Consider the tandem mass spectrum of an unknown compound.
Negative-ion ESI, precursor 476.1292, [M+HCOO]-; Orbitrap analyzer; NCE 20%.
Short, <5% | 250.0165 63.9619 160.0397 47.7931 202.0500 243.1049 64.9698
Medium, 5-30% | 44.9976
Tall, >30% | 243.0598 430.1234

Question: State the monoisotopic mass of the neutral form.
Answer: 431.1315
Question: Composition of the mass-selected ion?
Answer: C22H23FN3O6S-
Question: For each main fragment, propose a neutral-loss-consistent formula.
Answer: 430.1234 C21H21FN3O4S-; 63.9619 O2S-
Question: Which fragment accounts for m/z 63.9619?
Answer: O2S-
Question: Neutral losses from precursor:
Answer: CH2O2 (formic acid from the adduct) to 430.1234
Question: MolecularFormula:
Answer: C21H22FN3O4S
Question: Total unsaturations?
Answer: 12
Question: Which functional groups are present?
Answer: amide; aniline nitrogen; sulfonamide; benzene ring; piperazine; furan; aryl fluoride
Question: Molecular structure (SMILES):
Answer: O=C(NCCS(=O)(=O)N1CCN(c2ccccc2F)CC1)c1cc2ccccc2o1
